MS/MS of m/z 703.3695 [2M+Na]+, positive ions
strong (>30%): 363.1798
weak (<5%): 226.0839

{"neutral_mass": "340.1899", "formula": "C19H24N4O2", "fragments": "363.1798 C19H24N4NaO2+", "smiles": "O=C(O)C1(c2ccccc2)CCN(Cc2nnc3n2CCCCC3)C1", "instrument": "Bruker timsTOF Pro 2", "collision_energy": "40 eV", "ccs": "272.5"}
